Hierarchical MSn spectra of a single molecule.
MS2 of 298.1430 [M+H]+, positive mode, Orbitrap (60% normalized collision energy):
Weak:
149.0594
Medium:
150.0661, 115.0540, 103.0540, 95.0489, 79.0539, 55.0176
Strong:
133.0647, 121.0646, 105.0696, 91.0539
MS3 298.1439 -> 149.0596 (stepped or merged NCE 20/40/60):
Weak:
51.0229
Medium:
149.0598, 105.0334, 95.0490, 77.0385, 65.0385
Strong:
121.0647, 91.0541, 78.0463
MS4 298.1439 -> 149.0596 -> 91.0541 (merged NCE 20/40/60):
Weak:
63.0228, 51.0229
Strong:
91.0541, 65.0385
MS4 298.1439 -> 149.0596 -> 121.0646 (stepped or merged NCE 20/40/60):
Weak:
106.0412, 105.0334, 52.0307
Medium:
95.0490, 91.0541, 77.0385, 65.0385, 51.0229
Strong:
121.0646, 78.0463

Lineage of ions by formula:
C18H20NO3+ -(C9H11NO)-> C9H9O2+ -(C2H2O2)-> C7H7+
C18H20NO3+ -(C9H11NO)-> C9H9O2+ -(CO)-> C8H9O+
Predicted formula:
C18H19NO3
Give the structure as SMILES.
COc1cccc(CC(=O)NC2c3ccccc3CC2O)c1
